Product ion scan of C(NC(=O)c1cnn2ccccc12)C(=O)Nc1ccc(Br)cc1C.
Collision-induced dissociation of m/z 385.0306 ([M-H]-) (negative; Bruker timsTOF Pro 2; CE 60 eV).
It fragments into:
major [30-100%]: [78.919, 117.045]
moderate [5-30%]: [102.035, 183.975]
minor [0-5%]: [222.988]
Ion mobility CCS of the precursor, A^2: 187.2
